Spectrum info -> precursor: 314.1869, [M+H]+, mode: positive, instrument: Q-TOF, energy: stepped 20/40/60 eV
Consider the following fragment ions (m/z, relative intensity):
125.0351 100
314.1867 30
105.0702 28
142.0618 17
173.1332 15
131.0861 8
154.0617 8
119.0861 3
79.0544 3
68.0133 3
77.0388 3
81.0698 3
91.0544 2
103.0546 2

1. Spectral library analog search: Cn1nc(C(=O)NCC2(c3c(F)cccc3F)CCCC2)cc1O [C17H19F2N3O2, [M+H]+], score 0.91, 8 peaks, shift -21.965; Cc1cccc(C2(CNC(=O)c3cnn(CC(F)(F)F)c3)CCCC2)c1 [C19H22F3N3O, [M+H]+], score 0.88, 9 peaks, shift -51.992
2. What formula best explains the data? C18H23N3O2
3. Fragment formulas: 173.1332 C13H17+, 154.0617 C6H8N3O2+, 142.0618 C5H8N3O2+, 131.0861 C10H11+, 125.0351 C5H5N2O2+, 119.0861 C9H11+, 105.0702 C8H9+, 79.0544 C6H7+
4. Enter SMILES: Cc1cccc(CC2(C)CCCN2C(=O)c2cc(O)n(C)n2)c1
